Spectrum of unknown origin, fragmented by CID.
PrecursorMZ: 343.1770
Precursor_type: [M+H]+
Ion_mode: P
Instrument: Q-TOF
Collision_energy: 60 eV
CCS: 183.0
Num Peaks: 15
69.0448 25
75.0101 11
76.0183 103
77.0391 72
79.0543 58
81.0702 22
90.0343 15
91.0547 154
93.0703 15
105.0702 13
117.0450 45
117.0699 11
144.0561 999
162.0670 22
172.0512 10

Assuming [M+H]+, subtracting the adduct gives 343.1770 - 1.0073 = 342.1697 Da for the neutral.
Elemental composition C18H22N4O3 (+1.6 ppm, RDBE 10), picked from 49 formulas within 10 ppm.
Subformula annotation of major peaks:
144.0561 C8H6N3+, loss of C10H17NO3
117.0450 C7H5N2+, loss of C11H18N2O3
91.0547 C7H7+, loss of C11H16N4O3
79.0543 C6H7+, loss of C12H16N4O3
77.0391 C6H5+, loss of C12H18N4O3
76.0183 C5H2N+, loss of C13H21N3O3
Which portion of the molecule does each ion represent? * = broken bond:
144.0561 *c1cc(-n2cccn2)ccn1
76.0183 *c1ccnc(*)c1
Output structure O=C(NCC1CCC2(CCOCC2)O1)c1cc(-n2cccn2)ccn1, formula C18H22N4O3.
